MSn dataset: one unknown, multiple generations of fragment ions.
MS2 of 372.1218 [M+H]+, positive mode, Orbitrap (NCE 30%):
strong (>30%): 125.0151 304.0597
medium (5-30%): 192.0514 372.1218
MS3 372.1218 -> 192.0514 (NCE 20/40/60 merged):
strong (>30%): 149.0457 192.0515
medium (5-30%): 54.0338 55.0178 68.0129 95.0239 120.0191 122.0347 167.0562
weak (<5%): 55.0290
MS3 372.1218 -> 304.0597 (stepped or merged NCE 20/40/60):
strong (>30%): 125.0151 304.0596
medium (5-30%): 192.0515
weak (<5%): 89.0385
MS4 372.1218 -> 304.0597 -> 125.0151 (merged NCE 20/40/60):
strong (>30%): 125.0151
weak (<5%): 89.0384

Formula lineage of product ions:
C18H19ClN5O2+ -(C11H13Cl)-> C7H6N5O2+
C18H19ClN5O2+ -(C5H8)-> C13H11ClN5O2+ -(C6H5N5O2)-> C7H6Cl+
Q: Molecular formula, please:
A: C18H18ClN5O2
Q: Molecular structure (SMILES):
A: O=c1[nH]c2nc(NCc3ccccc3Cl)ncc2c(=O)n1C1CCCC1
